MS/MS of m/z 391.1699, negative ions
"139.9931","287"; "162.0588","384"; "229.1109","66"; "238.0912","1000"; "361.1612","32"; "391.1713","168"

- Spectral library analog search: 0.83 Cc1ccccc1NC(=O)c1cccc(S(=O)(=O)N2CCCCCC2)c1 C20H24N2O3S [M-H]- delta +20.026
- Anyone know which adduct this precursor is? [M-H]-
- Neutral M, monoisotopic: 392.1770
- Formulas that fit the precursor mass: C18H22F2N6O2 (-0.1 ppm), C20H28N2O4S (+0.5 ppm), C17H26F2N2O6 (+3.3 ppm), C14H28ClF3N4O3 (-7.7 ppm); 103 CHNOPSFCl formulas within 10 ppm
- Anyone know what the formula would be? C20H28N2O4S
- What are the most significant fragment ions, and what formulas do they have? 361.1612 C19H25N2O3S-, 238.0912 C12H16NO2S-, 229.1109 C14H15NO2-, 162.0588 C6H12NO2S-, 139.9931 C6H4O2S-
- Which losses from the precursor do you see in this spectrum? CH2O (formaldehyde) to 361.1612
- Which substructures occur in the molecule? amide, sulfonamide, benzene ring
- 2D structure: O=C(NC1CCOC1C1CC1)c1ccc(S(=O)(=O)N2CCCCCC2)cc1
- Instrument: Bruker timsTOF Pro 2
- CE: 40 eV
- CCS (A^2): 205.7
